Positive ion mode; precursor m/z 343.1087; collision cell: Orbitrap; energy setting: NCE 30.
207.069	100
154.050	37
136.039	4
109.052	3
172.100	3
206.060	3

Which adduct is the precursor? [M]+
Candidate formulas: C11H17F4N5OS (+0.7 ppm), C18H18ClN3O2 (+1.4 ppm), C16H17N5O2S (-3.1 ppm), C14H11F2N9 (-3.8 ppm); 34 CHNOPSFCl formulas within 5 ppm
Molecular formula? C18H18ClN3O2
Precursor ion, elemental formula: C18H18ClN3O2+
Interpreted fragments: 207.069 C11H12ClN2+, 172.100 C11H12N2+, 136.039 C7H6NO2+
In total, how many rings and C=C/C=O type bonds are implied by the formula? 11
Q: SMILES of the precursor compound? Cn1cccc(C(=O)N2CCN(C3CC3)c3ccc(Cl)cc32)c1=O
